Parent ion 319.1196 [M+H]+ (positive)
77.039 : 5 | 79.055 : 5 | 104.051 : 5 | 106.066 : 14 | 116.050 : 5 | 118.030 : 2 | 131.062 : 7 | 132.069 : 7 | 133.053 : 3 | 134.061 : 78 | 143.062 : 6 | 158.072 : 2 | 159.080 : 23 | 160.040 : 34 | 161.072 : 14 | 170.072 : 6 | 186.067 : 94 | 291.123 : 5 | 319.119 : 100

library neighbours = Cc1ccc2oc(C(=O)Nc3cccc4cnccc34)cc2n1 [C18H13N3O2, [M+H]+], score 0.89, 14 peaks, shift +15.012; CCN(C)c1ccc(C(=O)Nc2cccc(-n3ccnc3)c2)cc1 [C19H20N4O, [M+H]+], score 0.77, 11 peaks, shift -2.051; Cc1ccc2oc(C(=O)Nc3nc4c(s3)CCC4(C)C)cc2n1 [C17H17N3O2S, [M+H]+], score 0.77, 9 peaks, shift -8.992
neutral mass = 318.1117
formula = C18H14N4O2
diagnostic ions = 77.039 = phenyl
rdbe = 14
groups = amide; benzene ring; pyridine; furan; imidazole
smiles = c1ccc(NC(=O)c2cc3nc(C)ccc3o2)cc1-n1ccnc1
instrument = Bruker timsTOF Pro 2
collision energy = 40 eV
ccs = 187.3
